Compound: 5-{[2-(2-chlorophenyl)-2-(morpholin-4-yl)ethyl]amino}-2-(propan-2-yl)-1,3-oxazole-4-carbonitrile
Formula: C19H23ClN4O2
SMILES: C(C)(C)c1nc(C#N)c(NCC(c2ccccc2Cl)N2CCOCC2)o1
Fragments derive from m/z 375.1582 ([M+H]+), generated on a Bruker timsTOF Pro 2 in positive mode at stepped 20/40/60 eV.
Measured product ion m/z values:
TALL: [375.159, 88.076, 288.091, 219.033]
MEDIUM: [135.056, 176.027, 155.061, 93.009, 267.090, 224.085, 149.016, 140.050, 192.022, 141.058, 272.059]
CCS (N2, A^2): 188.4
